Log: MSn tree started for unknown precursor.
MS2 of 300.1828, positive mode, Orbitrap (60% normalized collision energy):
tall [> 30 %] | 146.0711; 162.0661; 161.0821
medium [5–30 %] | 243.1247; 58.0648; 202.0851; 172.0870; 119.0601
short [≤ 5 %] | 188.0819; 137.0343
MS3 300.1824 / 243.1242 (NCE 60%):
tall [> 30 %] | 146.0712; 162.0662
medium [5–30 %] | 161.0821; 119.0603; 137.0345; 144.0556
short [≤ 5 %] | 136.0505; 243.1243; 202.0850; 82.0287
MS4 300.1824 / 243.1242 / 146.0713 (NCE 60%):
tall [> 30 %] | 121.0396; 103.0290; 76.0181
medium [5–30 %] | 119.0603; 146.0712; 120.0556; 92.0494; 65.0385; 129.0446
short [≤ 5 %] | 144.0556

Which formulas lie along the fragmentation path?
C16H22N5O+, minus C3H7N gives C13H15N4O+, minus C5H7NO gives C8H8N3+
Question: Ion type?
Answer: [M+H]+
Question: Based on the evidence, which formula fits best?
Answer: C16H21N5O
Question: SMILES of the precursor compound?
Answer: c1(CC2CC2)nc(-c2ccc(N3CCN(C)CC3)nc2)no1
